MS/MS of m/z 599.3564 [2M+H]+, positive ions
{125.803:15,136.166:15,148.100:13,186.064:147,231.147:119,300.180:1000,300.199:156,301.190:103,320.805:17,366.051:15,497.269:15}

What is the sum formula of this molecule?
C16H21N5O
Annotate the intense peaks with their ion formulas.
300.180 C16H22N5O+
What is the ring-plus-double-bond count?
9
Predicted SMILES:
c1cc(Cn2cncn2)ccc1C(=O)N1CCN(C)CC1C
Which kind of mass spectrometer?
Bruker timsTOF Pro 2
Collision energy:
40 eV
Collision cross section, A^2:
242.4
